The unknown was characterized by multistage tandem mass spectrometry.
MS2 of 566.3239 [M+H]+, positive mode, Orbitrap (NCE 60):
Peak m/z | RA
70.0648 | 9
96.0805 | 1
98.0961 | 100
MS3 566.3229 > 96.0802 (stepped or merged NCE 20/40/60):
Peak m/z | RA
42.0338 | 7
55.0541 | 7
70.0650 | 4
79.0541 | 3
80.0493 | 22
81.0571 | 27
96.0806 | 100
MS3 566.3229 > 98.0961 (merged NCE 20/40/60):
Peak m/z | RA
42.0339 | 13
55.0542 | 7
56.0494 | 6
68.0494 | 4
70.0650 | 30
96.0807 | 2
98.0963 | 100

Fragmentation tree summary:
C33H40N7O2+ -(C27H30N6O2)-> C6H10N+
C33H40N7O2+ -(C27H28N6O2)-> C6H12N+
FORMULA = C33H39N7O2
SMILES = C=CC(=O)N1CCN(c2nc(OCC3CCCN3C)nc3c2CCN(c2cccc4cccc(C)c24)C3)CC1CC#N
